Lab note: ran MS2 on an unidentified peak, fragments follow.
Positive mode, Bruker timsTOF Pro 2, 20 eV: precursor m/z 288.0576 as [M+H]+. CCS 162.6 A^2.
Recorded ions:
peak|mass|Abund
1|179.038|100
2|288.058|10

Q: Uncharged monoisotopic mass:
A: 287.0495
Q: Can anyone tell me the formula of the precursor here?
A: C11H15ClN3O2S+
Q: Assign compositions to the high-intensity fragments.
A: 179.038 C9H8ClN2+
Q: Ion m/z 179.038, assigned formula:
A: C9H8ClN2+
Q: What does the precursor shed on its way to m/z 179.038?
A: C2H7NO2S
Q: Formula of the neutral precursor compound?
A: C11H14ClN3O2S
Q: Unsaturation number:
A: 6
Q: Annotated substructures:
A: sulfonamide, benzene ring, imidazole, aryl chloride
Q: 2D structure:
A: CC(c1nc2cc(Cl)ccc2[nH]1)N(C)S(C)(=O)=O
Q: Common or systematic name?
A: N-[1-(5-chloro-1H-1,3-benzodiazol-2-yl)ethyl]-N-methylmethanesulfonamide
